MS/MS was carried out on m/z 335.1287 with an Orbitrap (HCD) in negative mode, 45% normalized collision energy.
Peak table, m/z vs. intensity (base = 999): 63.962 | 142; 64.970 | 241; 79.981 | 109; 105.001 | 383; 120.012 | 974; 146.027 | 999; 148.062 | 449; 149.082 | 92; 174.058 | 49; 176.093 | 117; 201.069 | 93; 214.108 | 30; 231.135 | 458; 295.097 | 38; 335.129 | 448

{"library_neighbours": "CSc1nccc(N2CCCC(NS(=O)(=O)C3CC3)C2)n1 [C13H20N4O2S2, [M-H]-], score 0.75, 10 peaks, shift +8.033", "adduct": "[M-H]-", "formula": "C14H20N6O2S", "fragments": "231.135 C11H15N6-; 176.093 C8H10N5-; 148.062 C6H6N5-; 146.027 C5H8NO2S-; 120.012 C3H6NO2S-; 105.001 C3H5O2S-; 64.970 HO2S-; 63.962 O2S-", "rdbe": "8", "smiles": "Cn1ncc2c(N3CCC(NS(=O)(=O)C4CC4)CC3)ncnc21", "name": "N-(1-{1-methyl-1H-pyrazolo[3,4-d]pyrimidin-4-yl}piperidin-4-yl)cyclopropanesulfonamide"}
